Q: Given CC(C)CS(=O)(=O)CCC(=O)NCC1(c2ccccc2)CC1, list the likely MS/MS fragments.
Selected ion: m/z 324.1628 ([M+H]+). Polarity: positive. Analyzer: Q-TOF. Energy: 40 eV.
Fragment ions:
mz,intensity,formula
87.0262,46,C4H7S+
91.0544,83,C7H7+
103.0546,30,C8H7+
105.0371,47,C4H9OS+
116.0622,20,C9H8+
129.0703,19,C10H9+
131.0861,100,C10H11+
148.1127,88,C10H14N+
